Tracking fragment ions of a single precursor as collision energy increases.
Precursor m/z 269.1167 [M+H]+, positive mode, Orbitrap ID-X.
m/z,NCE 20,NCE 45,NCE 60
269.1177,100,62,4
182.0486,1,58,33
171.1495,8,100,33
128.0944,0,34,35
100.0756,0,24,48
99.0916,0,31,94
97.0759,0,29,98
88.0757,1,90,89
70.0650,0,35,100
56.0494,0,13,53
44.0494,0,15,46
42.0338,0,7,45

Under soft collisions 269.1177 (C9H21N2O5S+) leads; under hard collisions 70.0650 (C4H8N+) leads.
1. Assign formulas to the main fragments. 182.0486 C5H12NO4S+; 171.1495 C9H19N2O+; 128.0944 C6H12N2O+; 100.0756 C5H10NO+; 99.0916 C5H11N2+; 97.0759 C5H9N2+; 88.0757 C4H10NO+; 70.0650 C4H8N+
2. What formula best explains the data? C9H20N2O5S
3. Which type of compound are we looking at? Diazinanes / Piperazines
4. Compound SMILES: O=S(=O)(O)CC(O)CN1CCN(CCO)CC1
5. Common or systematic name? HEPPSO
